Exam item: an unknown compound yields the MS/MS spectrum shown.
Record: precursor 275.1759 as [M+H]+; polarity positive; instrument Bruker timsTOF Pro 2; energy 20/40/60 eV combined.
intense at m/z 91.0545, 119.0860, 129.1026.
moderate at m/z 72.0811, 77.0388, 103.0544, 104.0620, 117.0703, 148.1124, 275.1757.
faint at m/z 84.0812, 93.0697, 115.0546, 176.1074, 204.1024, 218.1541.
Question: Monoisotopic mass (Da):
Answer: 274.1681
Question: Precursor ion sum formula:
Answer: C16H23N2O2+
Question: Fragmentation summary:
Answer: 129.1026 C6H13N2O+; 119.0860 C9H11+; 117.0703 C9H9+; 104.0620 C8H8+; 103.0544 C8H7+; 91.0545 C7H7+; 77.0388 C6H5+; 72.0811 C4H10N+
Question: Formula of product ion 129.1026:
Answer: C6H13N2O+
Question: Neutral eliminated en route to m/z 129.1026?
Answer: C10H10O
Question: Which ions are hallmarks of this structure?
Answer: 91.0545 = benzyl/tropylium; 77.0388 = phenyl
Question: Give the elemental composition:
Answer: C16H22N2O2
Question: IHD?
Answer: 7
Question: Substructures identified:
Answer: amide, lactam, benzene ring, piperazine
Question: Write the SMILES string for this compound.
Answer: Cc1ccccc1C(C)C(=O)N1CC(=O)NCC1(C)C
